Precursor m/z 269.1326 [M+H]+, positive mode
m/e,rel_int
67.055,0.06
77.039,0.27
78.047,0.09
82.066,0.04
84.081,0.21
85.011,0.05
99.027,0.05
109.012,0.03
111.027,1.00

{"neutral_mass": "268.1245", "candidate_formulas": "C10H21FN2O3S (-1.4 ppm), C13H20N2O2S (+2.9 ppm), C12H22ClFO3 (+4.4 ppm), C11H22FO4P (+5.0 ppm), C9H20N2O7 (-6.4 ppm); 19 CHNOPSFCl formulas within 10 ppm", "formula": "C13H20N2O2S", "fragments": "111.027 C6H7S+; 84.081 C5H10N+; 67.055 C5H7+", "smiles": "COC1(CNC(=O)NCCc2ccsc2)CCC1", "instrument": "Bruker timsTOF Pro 2", "collision_energy": "60 eV", "ccs": "158.2"}
